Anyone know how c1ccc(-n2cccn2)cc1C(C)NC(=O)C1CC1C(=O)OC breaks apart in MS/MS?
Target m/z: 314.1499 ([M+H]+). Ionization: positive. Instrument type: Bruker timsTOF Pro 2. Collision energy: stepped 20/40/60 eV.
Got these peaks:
-----
77.039[6] [C6H5+]
91.054[2] [C7H7+]
103.054[8] [C8H7+]
112.040[4] [C5H6NO2+]
115.054[4]
117.070[5]
118.067[2] [C8H8N+]
127.055[5]
129.058[4] [C9H7N+]
130.065[9] [C9H8N+]
143.073[6] [C10H9N+]
144.081[13] [C10H10N+]
154.066[3] [C11H8N+]
155.062[3] [C10H7N2+]
156.068[9] [C10H8N2+]
169.077[2] [C11H9N2+]
171.092[100] [C11H11N2+]
314.151[15] [C17H20N3O3+]
-----
Collision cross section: 168.2
